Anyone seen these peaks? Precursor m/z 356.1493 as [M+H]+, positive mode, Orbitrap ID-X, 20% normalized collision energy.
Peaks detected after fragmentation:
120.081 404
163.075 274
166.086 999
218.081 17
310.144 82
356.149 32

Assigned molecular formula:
C20H21NO5
Putative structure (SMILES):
O=C(Cc1ccc2c(c1)OCCCO2)NC(Cc1ccccc1)C(=O)O
